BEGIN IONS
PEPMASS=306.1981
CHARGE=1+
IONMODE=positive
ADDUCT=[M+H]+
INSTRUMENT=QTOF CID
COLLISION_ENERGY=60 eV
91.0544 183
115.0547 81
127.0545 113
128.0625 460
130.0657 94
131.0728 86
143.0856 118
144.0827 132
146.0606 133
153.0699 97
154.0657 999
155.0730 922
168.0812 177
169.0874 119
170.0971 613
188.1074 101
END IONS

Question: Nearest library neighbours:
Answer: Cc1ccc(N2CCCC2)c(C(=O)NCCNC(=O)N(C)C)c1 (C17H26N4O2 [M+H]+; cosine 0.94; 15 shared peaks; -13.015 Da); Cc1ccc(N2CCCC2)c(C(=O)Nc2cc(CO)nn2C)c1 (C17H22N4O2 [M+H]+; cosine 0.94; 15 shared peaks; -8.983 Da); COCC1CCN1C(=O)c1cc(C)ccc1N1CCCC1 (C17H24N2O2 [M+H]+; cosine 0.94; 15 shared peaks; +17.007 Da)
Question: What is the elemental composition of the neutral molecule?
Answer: C17H24FN3O
Question: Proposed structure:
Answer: c1(C)ccc(N2CCCC2)c(C(=O)NCC2CC(F)CN2)c1
